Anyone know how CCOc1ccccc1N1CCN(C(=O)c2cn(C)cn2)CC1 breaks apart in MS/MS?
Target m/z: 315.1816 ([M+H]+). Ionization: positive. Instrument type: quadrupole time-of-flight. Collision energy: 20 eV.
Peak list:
109.0401 12
152.0825 100
164.1075 2
178.0981 21
272.1400 27
297.1719 2
315.1822 99
